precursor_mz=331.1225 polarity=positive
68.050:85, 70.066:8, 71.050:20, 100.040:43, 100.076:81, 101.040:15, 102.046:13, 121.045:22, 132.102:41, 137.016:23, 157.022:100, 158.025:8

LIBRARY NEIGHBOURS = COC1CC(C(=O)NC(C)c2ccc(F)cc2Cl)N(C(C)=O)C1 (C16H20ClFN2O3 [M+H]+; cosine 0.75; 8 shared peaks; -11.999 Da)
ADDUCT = [M+H]+
NEUTRAL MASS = 330.1146
FORMULA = C15H20ClFN2O3
SMILES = c1(F)cccc(Cl)c1C(C)NC(=O)N1CC(OC)C(OC)C1
INSTRUMENT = Bruker timsTOF Pro 2
COLLISION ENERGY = 40 eV
CCS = 173.7
